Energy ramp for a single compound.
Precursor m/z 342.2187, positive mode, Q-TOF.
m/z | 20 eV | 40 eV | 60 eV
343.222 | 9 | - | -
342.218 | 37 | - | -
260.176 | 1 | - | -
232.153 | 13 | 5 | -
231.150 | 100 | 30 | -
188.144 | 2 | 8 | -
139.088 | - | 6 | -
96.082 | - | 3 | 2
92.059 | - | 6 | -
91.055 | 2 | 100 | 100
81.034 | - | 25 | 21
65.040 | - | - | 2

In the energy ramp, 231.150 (C14H19N2O+) starts as the base peak and 91.055 (C7H7+) ends as it.
1. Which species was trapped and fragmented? [M+H]+
2. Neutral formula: C20H27N3O2
3. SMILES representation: C1(CNC(=O)N(C)Cc2ccco2)CCN(Cc2ccccc2)CC1
